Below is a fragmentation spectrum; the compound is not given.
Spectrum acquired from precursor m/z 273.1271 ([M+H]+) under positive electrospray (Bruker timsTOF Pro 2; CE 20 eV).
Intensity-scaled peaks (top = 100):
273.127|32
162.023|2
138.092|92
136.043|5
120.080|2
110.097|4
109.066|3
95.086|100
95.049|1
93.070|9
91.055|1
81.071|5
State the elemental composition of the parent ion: C12H21N2O3S+
Peak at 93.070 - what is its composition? C7H9+
Best-fit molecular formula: C12H20N2O3S
Propose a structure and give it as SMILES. O=C(N1CCS(=O)(=O)CC1)N1CC2(CCCC2)C1
